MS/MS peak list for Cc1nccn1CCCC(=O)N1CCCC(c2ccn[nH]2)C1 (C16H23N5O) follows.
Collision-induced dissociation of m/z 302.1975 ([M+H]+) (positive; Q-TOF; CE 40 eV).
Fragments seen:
High [30-100%]	220.1448 [C12H18N3O+]
Mid [5-30%]	135.0921 [C8H11N2+], 178.0974 [C9H12N3O+], 81.0446 [C4H5N2+], 152.1194 [C8H14N3+], 161.0712 [C9H9N2O+]
Low [0-5%]	107.0606 [C6H7N2+], 133.0763 [C8H9N2+], 86.0600 [C4H8NO+], 98.0603 [C5H8NO+]
Collision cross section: 160.9
